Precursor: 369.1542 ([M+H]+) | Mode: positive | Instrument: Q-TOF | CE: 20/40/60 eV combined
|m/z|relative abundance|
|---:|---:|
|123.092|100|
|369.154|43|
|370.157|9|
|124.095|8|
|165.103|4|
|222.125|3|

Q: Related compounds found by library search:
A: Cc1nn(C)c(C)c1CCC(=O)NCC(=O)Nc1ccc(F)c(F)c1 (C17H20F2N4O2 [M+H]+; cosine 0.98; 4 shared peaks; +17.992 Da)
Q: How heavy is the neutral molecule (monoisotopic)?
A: 368.1460
Q: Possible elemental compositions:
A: C17H19F3N4O2 (+2.5 ppm), C13H26Cl2N6O2 (-6.8 ppm), C15H27F2N2O2PS (-8.1 ppm), C16H25N4O2PS (+9.1 ppm); 88 CHNOPSFCl formulas within 10 ppm
Q: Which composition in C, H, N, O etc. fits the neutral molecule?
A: C17H19F3N4O2
Q: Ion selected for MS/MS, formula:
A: C17H20F3N4O2+
Q: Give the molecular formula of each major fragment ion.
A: 123.092 C7H11N2+
Q: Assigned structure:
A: Cc1nn(C)c(C)c1CCC(=O)NCC(=O)Nc1ccc(F)c(F)c1F
Q: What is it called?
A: N-{[(2,3,4-trifluorophenyl)carbamoyl]methyl}-3-(1,3,5-trimethyl-1H-pyrazol-4-yl)propanamide
